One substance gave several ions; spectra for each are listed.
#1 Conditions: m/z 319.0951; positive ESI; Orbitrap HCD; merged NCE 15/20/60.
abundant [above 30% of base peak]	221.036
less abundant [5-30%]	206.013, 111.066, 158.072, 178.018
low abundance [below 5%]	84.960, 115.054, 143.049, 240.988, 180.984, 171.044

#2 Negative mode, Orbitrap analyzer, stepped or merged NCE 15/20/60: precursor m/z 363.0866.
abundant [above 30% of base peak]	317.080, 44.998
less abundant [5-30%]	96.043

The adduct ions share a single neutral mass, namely 318.0878 from 319.0951 as [M+H]+; 318.0884 from 363.0866 as [M+HCOO]-.
formula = C15H15ClN4O2
fragments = from the [M+H]+ precursor, 221.036 C12H10ClO2+, 178.018 C10H7ClO+, 111.066 C4H7N4+
smiles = COc1ccc(-c2ccc(CNc3n[nH]c(C)n3)o2)cc1Cl
